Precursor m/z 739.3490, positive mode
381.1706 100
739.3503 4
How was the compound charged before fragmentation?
[2M+Na]+
Molecule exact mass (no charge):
358.1794
From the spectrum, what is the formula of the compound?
C22H22N4O
Instrument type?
Bruker timsTOF Pro 2
Which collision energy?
stepped 20/40/60 eV
CCS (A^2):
275.1
